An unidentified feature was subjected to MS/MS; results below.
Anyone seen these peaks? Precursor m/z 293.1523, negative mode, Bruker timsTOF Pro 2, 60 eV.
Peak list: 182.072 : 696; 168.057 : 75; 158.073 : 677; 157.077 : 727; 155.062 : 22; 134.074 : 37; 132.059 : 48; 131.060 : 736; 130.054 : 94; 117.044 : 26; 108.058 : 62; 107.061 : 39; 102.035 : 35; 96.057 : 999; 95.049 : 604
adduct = [M-H]-
formula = C16H18N6
smiles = c12nc(C)nn1CC(Nc1nc3ccccc3nc1C)CC2
